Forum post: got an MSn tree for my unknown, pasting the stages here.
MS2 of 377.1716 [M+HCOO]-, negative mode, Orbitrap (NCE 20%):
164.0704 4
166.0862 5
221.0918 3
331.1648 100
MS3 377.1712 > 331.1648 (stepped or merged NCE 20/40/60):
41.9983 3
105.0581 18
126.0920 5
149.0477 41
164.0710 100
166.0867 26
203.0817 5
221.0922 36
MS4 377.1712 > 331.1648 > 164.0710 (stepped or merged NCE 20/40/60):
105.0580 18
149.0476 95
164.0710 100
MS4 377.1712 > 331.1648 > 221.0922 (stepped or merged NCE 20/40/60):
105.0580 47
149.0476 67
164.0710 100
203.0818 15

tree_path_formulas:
C19H25N2O6- -(CH2O2)-> C18H23N2O4- -(C9H13NO2)-> C9H10NO2-
C19H25N2O6- -(CH2O2)-> C18H23N2O4- -(C7H10O)-> C11H13N2O3-
FORMULA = C18H24N2O4
SMILES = COC(=O)c1ccc(NC(=O)CNC(=O)C2CCCCC2)c(C)c1
